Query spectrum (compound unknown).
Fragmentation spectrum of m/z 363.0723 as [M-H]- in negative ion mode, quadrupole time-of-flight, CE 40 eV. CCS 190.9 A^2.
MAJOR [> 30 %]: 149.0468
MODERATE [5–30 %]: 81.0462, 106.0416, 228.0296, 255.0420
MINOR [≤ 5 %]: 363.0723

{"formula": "C16H14F2N4O2S", "smiles": "N(C(=O)c1cnn(C)c1)c1nc(-c2ccc(OC(F)F)cc2)c(C)s1", "name": "N-{4-[4-(difluoromethoxy)phenyl]-5-methyl-1,3-thiazol-2-yl}-1-methyl-1H-pyrazole-4-carboxamide"}
